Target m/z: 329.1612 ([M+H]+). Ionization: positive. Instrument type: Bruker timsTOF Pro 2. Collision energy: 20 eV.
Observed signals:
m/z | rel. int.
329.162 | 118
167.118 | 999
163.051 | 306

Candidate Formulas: C17H20N4O3 (+1.2 ppm), C15H25N2O4P (-3.9 ppm), C12H29ClN4S2 (+5.2 ppm), C17H20F4N2 (-7.1 ppm); 46 CHNOPSFCl formulas within 10 ppm
Formula: C17H20N4O3
Fragments: 167.118 C9H15N2O+; 163.051 C8H7N2O2+
Smiles: Cn1nccc1C1OCCCC1CNc1ccc2oc(=O)[nH]c2c1
